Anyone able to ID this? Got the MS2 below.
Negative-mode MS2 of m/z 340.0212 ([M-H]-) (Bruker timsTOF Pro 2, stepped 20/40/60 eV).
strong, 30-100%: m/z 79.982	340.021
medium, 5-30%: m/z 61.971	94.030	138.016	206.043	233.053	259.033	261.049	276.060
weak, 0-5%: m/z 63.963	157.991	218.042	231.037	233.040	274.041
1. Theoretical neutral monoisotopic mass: 341.0282
2. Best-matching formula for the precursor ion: C13H8F2N3O4S-
3. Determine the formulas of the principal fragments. 261.049 C13H7F2N2O2-, 259.033 C13H5F2N2O2-, 233.053 C12H7F2N2O-, 79.982 H2NO2S-, 61.971 NOS-
4. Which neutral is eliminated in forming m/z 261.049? HNO2S
5. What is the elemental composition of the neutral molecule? C13H9F2N3O4S
6. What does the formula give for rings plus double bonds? 10
7. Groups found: sulfonamide, benzene ring, furan, aryl fluoride
8. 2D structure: Cc1oc(-c2nc(-c3ccc(F)c(F)c3)no2)cc1S(N)(=O)=O
